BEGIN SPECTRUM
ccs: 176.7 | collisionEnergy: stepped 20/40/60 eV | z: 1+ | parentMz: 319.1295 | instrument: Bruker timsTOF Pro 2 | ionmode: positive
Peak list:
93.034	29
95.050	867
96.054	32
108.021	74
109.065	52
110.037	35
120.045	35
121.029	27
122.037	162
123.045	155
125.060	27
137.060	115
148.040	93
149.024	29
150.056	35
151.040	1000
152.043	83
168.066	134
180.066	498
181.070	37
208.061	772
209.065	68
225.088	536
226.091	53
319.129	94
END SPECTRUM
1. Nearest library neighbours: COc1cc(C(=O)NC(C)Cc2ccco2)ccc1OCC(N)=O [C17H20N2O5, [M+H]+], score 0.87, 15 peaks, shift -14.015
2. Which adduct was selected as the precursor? [M+H]+
3. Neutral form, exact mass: 318.1216
4. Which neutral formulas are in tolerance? C7H20F2N8S2 (+0.6 ppm), C16H18N2O5 (+2.0 ppm), C15H23ClO5 (-3.7 ppm), C15H21F2O3P (+8.1 ppm); 56 CHNOPSFCl formulas within 10 ppm
5. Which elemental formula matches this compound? C16H18N2O5
6. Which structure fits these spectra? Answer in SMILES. C(=O)(NCCc1ccco1)c1ccc(OCC(N)=O)c(OC)c1
